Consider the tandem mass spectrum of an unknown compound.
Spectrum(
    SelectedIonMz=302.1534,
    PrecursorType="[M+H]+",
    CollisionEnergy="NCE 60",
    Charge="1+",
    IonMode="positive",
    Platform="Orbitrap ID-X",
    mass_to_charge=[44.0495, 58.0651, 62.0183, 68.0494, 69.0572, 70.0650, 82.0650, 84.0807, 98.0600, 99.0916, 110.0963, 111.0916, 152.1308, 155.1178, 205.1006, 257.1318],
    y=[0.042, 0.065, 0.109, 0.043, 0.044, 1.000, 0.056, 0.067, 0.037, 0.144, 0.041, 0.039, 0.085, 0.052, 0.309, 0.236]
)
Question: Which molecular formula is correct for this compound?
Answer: C13H23N3O3S
Question: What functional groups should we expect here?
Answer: lactam; tertiary amine; sulfonamide
Question: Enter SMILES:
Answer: O=C1NCCCC1N1CCCN(S(=O)(=O)C2CC2)CC1
